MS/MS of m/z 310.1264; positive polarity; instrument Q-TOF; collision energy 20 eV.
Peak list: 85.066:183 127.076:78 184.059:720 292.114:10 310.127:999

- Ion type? [M+H]+
- What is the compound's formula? C13H18F3NO4
- Compound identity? 1-[2-(oxan-2-yl)acetyl]-3-(trifluoromethyl)pyrrolidine-3-carboxylic acid
- Deduced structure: O=C(CC1CCCCO1)N1CCC(C(=O)O)(C(F)(F)F)C1
